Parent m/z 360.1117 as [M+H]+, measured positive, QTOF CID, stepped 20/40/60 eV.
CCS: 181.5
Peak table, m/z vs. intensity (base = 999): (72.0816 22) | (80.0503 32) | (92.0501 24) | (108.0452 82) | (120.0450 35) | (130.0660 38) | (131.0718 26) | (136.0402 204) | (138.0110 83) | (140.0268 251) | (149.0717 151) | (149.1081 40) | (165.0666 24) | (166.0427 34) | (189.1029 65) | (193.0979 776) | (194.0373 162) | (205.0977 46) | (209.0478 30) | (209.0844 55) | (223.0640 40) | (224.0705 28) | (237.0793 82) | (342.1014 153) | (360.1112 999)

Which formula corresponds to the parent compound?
C18H18ClN3O3
Structure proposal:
CN(Cc1ncccc1C(=O)O)C1CCN(c2ccccc2Cl)C1=O
